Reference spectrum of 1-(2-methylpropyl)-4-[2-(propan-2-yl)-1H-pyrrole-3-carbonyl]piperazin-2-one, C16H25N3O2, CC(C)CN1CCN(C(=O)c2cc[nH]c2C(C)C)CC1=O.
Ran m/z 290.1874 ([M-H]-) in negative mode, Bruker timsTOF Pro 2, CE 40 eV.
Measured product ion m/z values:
strong (>30%): 290.187 [C16H24N3O2-]
medium (5-30%): 108.082 [C7H10N-] 121.053 [C7H7NO-] 136.077 [C8H10NO-] 153.103 [C8H13N2O-] 155.119 [C8H15N2O-] 190.075 [C10H10N2O2-] 262.192 [C15H24N3O-]
weak (<5%): 70.030 [C3H4NO-] 98.097 [C6H12N-] 107.051 [C7H7O-] 162.043 [C8H6N2O2-] 191.121 [C11H15N2O-] 274.156 [C15H20N3O2-]
